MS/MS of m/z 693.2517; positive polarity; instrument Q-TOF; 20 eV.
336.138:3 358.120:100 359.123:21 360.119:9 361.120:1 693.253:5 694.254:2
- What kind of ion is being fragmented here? [2M+Na]+
- Provide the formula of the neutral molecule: C16H21N3O3S
